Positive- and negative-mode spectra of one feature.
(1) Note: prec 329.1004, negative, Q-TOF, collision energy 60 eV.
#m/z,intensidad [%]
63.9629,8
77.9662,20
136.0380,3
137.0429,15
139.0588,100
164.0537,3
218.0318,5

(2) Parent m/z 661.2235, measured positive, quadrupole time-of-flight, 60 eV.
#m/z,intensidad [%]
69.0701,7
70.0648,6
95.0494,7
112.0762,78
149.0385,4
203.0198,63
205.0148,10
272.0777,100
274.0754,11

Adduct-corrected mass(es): 330.1077 from 329.1004 as [M-H]-, 330.1081 from 661.2235 as [2M+H]+.
Formula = C14H22N2O3S2
Fragments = from the [2M+H]+ precursor, 272.0777 C12H18NO2S2+; 112.0762 C6H10NO+; 95.0494 C6H7O+; 70.0648 C4H8N+; 69.0701 C5H9+
Smiles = C1CC(CC(N)=O)(NS(=O)(=O)c2ccc(C(C)(C)C)s2)C1
